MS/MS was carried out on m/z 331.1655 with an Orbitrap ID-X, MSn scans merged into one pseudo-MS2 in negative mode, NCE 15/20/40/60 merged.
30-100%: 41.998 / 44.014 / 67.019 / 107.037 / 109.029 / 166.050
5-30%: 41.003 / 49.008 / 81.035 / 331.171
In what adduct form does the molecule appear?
[M-H]-
What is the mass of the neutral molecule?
332.1736
Formulas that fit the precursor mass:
C13H25ClN6O2 (+0.1 ppm), C12H25N6O3P (+0.6 ppm), C13H24F4N2O3 (+1.4 ppm), C16H26F2N2OS (-1.8 ppm), C18H24N2O4 (-2.5 ppm); 18 CHNOPSFCl formulas within 5 ppm
Neutral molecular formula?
C18H24N2O4
Which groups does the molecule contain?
alcohol; urea; benzene ring; furan
Structure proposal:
CCCCOc1ccc(NC(=O)NCCC(O)c2ccoc2)cc1
